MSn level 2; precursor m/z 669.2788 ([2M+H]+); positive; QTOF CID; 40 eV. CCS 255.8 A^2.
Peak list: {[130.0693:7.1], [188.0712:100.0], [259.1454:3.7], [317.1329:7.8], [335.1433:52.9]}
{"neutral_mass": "334.1351", "formula": "C17H22N2O3S", "smiles": "CC1(C)CN(C(=O)c2ccc(N3CCCC3=O)cc2)CCS1=O"}
